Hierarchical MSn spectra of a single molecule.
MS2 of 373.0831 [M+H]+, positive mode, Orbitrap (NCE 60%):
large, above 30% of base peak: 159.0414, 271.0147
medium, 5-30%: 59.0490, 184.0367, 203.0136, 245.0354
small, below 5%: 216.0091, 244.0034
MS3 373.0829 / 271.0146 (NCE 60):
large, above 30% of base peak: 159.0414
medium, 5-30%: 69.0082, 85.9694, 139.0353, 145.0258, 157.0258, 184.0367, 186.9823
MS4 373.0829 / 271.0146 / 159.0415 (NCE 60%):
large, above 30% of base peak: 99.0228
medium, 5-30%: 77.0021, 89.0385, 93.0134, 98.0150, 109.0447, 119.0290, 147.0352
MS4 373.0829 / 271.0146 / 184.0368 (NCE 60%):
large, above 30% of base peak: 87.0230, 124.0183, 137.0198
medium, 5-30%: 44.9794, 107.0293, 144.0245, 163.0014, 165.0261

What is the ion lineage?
C16H16F3N2O3S+, minus C5H10O2 gives C11H6F3N2OS+
{"formula": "C16H15F3N2O3S", "smiles": "CCC(C(=O)Nc1nc(-c2c(F)cc(F)cc2F)c(C)s1)C(=O)OC"}
